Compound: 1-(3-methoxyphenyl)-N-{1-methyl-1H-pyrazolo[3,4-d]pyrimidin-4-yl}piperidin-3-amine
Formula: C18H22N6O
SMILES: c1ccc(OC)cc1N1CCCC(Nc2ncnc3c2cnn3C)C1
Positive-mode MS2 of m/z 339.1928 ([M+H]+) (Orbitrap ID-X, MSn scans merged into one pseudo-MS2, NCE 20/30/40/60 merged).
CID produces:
strong (>30%): 190.1226 [C12H16NO+] 216.1245 [C11H14N5+] 339.1927 [C18H23N6O+]
medium (5-30%): 125.0595 134.0599 [C8H8NO+] 147.1041 [C10H13N+] 160.0755 [C10H10NO+] 162.0912 [C10H12NO+] 174.0774 [C8H8N5+] 175.0990 188.0928 [C9H10N5+] 188.1070 [C12H14NO+]
